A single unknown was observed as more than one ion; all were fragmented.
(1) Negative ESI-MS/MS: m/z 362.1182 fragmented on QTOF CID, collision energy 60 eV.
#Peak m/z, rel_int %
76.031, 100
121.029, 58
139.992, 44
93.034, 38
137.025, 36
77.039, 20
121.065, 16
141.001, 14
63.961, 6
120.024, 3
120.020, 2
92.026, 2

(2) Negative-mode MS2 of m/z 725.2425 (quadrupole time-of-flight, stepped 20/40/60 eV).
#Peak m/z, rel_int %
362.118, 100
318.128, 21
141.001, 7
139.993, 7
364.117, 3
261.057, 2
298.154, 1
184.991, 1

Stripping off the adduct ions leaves 363.1255 from 362.1182 as [M-H]-; 363.1249 from 725.2425 as [2M-H]-.
formula	C17H21N3O4S
fragments	from the [2M-H]- precursor, 362.118 C17H20N3O4S-, 141.001 C6H5O2S-
smiles	CCC(C)n1ncc(NS(=O)(=O)c2ccc(C(=O)O)cc2)c1C1CC1
